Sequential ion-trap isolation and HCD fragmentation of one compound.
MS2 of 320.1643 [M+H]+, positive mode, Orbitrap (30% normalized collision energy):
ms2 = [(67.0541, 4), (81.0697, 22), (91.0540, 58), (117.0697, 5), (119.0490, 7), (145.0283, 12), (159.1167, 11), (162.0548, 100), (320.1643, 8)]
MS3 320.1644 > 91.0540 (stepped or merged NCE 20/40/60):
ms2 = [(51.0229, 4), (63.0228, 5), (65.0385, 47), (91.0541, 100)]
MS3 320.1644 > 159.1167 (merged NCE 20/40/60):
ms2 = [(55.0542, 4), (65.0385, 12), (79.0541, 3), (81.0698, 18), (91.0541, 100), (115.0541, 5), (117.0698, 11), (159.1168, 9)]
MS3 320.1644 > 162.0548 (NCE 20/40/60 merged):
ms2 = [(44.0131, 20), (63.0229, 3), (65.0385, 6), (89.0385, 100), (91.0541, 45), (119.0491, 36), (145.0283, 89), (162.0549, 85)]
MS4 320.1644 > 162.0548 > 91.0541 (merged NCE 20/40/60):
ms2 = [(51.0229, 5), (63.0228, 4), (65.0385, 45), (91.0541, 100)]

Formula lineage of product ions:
C21H22NO2+ -(C14H15NO2)-> C7H7+
C21H22NO2+ -(C9H7NO2)-> C12H15+
C21H22NO2+ -(C12H14)-> C9H8NO2+ -(C2HNO2)-> C7H7+
1. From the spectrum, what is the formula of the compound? C21H21NO2
2. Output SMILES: O=C(NCC1(c2ccccc2)CCCC1)c1cc2ccccc2o1
